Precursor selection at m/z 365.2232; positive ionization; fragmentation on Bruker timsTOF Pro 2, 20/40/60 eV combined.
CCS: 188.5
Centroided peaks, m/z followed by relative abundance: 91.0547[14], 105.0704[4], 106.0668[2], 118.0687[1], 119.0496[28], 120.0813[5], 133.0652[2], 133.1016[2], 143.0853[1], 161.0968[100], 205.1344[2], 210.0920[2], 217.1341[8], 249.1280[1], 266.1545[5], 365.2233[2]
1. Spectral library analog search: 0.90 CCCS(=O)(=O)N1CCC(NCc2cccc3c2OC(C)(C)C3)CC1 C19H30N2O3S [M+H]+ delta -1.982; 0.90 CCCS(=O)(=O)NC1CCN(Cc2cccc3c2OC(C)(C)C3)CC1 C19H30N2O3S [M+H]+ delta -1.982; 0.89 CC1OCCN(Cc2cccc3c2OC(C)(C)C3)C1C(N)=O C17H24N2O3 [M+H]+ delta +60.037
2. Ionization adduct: [M+H]+
3. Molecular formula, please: C23H28N2O2
4. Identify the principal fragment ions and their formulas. 161.0968 C11H13O+; 119.0496 C8H7O+; 91.0547 C7H7+
5. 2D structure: CC1(C)Cc2cccc(CNc3cccc(CN4CCCCC4=O)c3)c2O1
